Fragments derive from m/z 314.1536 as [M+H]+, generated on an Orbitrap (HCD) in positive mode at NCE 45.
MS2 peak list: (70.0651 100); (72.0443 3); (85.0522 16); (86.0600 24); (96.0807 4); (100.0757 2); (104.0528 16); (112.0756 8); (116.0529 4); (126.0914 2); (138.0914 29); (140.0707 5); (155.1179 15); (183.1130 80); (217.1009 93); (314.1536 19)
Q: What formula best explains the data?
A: C14H23N3O3S
Q: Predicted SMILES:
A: C1(N2CCOC(C(=O)N3CCSCC3)C2)CCCNC1=O
